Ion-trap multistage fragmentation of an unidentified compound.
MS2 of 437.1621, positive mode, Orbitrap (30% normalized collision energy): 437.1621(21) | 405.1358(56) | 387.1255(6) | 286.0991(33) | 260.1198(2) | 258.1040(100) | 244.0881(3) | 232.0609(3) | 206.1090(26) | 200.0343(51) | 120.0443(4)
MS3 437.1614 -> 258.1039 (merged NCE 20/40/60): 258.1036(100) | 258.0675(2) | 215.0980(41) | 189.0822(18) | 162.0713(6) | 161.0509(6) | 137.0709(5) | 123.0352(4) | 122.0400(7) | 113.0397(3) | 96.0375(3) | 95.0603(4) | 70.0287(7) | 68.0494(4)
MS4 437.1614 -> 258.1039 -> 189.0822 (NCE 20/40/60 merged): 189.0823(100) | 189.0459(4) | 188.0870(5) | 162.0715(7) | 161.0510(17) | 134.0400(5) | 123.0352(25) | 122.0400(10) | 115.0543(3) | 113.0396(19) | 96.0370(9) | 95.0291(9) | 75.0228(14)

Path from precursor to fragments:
C23H22FN4O4+ -(C9H9NO3)-> C14H13FN3O+ -(C3H3NO)-> C11H10FN2+
ADDUCT	[M+H]+
FORMULA	C23H21FN4O4
SMILES	c1(CC)c(-c2ccc(F)cc2)nn2c1NC(=O)C2CC(=O)Nc1ccccc1C(=O)OC
